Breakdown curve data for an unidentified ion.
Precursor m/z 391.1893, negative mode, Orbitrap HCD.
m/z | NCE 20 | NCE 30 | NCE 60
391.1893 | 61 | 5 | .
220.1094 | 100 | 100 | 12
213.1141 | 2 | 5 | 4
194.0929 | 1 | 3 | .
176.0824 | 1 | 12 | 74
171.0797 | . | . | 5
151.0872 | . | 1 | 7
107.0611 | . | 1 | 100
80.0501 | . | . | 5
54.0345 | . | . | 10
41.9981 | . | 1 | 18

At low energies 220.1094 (C11H14N3O2-) dominates the spectrum; 107.0611 (C6H7N2-) does so at high energies.
Question: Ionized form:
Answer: [M-H]-
Question: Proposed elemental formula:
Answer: C21H24N6O2
Question: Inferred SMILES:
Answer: CC1Cc2c(C(=O)N3CCn4c(Cc5ccccc5)nnc4C3)n[nH]c2C(C)O1
